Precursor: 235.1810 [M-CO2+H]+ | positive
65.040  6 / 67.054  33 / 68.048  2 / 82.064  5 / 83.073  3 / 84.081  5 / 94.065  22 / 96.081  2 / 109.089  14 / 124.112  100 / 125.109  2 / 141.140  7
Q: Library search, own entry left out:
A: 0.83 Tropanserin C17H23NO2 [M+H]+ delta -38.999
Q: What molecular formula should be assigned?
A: C15H22N2O3
Q: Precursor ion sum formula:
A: C14H23N2O+
Q: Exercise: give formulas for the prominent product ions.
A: 141.140 C8H17N2+; 124.112 C8H14N+; 109.089 C7H11N+; 94.065 C6H8N+; 67.054 C5H7+
Q: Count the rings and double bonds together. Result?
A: 6
Q: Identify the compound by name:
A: 1-[(1-cyclopropyl-4-methylpyrrolidin-3-yl)carbamoyl]cyclopent-3-ene-1-carboxylic acid
Q: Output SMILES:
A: CC1CN(C2CC2)CC1NC(=O)C1(C(=O)O)CC=CC1
Q: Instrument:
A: Bruker timsTOF Pro 2
Q: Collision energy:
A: 40 eV
Q: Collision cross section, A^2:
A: 155.0
